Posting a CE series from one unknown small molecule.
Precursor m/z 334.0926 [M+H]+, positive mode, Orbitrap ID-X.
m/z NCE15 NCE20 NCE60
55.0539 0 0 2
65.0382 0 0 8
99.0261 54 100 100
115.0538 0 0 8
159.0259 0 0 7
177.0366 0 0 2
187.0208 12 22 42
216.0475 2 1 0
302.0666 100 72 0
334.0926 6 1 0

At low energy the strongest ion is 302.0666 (C16H16NOS2+), but at high energy 99.0261 (C5H7S+) outgrows it.
- Major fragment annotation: 302.0666 C16H16NOS2+, 187.0208 C11H7OS+, 99.0261 C5H7S+
- Proposed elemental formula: C17H19NO2S2
- What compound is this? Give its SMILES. COC1(CNC(=O)c2ccc(-c3ccsc3)cc2)CCSC1
